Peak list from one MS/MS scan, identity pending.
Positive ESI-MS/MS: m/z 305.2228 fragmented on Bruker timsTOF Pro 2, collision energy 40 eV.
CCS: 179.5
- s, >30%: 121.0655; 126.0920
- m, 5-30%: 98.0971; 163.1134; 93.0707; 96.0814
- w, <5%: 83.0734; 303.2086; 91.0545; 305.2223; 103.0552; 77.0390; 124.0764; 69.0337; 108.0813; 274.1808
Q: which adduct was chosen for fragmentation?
[M+H]+
What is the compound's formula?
C18H28N2O2
Candidate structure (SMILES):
CC(C)Oc1ccc(CCNC(=O)C2CCN(C)C2C)cc1
Exam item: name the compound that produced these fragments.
rac-(2R,3R)-1,2-dimethyl-N-{2-[4-(propan-2-yloxy)phenyl]ethyl}pyrrolidine-3-carboxamide
